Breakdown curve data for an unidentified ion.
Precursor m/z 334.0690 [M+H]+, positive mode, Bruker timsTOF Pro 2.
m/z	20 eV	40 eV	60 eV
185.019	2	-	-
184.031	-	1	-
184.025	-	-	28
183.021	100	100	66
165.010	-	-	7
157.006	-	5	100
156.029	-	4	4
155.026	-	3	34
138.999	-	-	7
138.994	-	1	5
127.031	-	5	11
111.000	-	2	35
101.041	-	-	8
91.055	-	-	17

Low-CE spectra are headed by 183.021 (C9H8ClO2+); high-CE spectra are headed by 157.006 (C7H6ClO2+).
Fragments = 183.021 C9H8ClO2+; 157.006 C7H6ClO2+; 155.026 C8H8ClO+; 127.031 C7H8Cl+; 111.000 C6H4Cl+; 91.055 C7H7+
Formula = C14H12ClN5O3
Smiles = Cn1ncc2c(=O)n(Cc3cc4c(cc3Cl)OCCO4)nnc21
Name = 3-[(7-chloro-2,3-dihydro-1,4-benzodioxin-6-yl)methyl]-7-methyl-3H,4H,7H-pyrazolo[3,4-d][1,2,3]triazin-4-one
